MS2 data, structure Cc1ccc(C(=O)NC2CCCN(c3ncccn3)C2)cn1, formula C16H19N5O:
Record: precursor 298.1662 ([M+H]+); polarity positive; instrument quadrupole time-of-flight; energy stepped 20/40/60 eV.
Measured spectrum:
BIG PEAKS, >30%: 92.050 [C6H6N+]	108.056 [C5H6N3+]	120.045 [C7H6NO+]	134.072 [C7H8N3+]	162.103 [C9H12N3+]	298.166 [C16H20N5O+]
MID-SIZE PEAKS, 5-30%: 79.030 [C4H3N2+]
SMALL PEAKS, <5%: 96.056 [C4H6N3+]	106.041 [C5H4N3+]	107.061 [C6H7N2+]	160.088 [C9H10N3+]	203.118 [C12H15N2O+]
